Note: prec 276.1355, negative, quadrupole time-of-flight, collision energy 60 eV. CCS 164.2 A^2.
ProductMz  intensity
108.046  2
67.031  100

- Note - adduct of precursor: [M-H]-
- Composition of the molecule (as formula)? C14H19N3O3
- SMILES: CC1CCN(C(=O)C2CC2C(=O)O)CC1n1ccnc1
- Title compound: 2-[3-(1H-imidazol-1-yl)-4-methylpiperidine-1-carbonyl]cyclopropane-1-carboxylic acid
